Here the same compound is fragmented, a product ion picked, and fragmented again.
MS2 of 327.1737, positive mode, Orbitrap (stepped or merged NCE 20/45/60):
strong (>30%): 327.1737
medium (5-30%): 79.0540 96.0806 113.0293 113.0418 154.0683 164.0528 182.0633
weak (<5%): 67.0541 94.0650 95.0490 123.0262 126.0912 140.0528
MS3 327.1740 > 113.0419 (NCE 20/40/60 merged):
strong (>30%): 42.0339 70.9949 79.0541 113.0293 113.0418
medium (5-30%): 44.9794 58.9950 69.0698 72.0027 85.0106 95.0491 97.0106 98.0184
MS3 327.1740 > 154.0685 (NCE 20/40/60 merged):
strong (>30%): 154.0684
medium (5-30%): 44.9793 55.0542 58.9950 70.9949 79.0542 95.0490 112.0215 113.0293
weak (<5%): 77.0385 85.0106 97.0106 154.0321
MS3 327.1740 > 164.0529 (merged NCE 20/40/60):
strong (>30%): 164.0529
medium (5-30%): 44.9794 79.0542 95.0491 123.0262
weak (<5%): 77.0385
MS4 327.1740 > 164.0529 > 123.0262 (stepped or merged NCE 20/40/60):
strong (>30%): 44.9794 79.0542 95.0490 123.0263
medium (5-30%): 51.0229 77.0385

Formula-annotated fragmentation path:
C16H27N2O3S+ -(C8H15NO3)-> C8H12NS+
C16H27N2O3S+ -(C7H17NO3)-> C9H10NS+ -(C2H3N)-> C7H7S+
Adduct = [M+H]+
Formula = C16H26N2O3S
Smiles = COCC1(O)CCN(C(=O)c2sc(C)nc2CC(C)C)CC1
